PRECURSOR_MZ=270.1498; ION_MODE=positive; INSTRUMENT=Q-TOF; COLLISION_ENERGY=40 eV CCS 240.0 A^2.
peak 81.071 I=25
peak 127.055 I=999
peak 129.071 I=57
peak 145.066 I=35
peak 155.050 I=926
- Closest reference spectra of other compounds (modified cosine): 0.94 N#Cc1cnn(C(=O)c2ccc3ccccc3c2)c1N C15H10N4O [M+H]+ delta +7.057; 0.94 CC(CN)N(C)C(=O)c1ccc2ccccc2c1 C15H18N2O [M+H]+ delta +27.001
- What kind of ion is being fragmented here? [M+H]+
- What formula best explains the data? C17H19NO2
- Assign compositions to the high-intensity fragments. 155.050 C11H7O+; 129.071 C10H9+; 127.055 C10H7+
- Report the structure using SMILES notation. O=C(NCC1CCCC1O)c1ccc2ccccc2c1
- Name: N-{[(1R,2S)-2-hydroxycyclopentyl]methyl}naphthalene-2-carboxamide
